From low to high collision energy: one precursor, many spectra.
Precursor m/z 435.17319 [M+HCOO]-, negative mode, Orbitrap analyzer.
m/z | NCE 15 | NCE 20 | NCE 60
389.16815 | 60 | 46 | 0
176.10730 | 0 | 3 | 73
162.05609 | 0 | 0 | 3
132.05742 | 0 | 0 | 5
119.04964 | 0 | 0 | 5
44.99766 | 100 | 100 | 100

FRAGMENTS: 389.16815 C21H23F2N2O3-, 176.10730 C11H14NO-
FORMULA: C21H24F2N2O3
SMILES: CC(NC(=O)N1CCC(c2ccc(O)cc2)CC1)c1cccc(OC(F)F)c1
